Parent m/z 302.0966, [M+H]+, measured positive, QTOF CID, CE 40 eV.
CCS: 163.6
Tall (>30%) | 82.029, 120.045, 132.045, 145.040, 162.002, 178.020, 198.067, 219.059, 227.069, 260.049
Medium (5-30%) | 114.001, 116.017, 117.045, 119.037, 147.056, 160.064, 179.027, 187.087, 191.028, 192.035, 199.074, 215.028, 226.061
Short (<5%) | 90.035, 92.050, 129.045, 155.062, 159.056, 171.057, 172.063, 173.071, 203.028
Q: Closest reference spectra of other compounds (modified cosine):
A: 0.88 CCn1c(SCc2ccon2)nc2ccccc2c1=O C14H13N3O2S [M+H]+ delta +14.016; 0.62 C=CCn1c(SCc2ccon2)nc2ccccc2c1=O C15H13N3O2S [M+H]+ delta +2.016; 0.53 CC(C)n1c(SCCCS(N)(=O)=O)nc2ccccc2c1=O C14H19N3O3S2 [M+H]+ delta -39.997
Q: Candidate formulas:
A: C15H15N3O2S (+2.7 ppm), C8H15F3N5O2P (-7.4 ppm), C8H18ClFN5O2P (+7.5 ppm), C16H16NO3P (+8.4 ppm); 42 CHNOPSFCl formulas within 10 ppm
Q: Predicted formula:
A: C15H15N3O2S
Q: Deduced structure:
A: C(CC)n1c(SCc2ccon2)nc2ccccc2c1=O
Q: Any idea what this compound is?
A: 2-{[(1,2-oxazol-3-yl)methyl]sulfanyl}-3-propyl-3,4-dihydroquinazolin-4-one
